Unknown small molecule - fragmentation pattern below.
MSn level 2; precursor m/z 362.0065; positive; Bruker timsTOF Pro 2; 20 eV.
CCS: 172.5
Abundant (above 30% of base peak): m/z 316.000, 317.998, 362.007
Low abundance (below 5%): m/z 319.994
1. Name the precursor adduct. [M+H]+
2. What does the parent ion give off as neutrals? CH2O2 (formic acid (or H2O + CO)) to 316.000
3. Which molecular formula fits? C13H16BrNO4S
4. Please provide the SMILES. O=C(O)C1CCCN1CCS(=O)(=O)c1ccc(Br)cc1
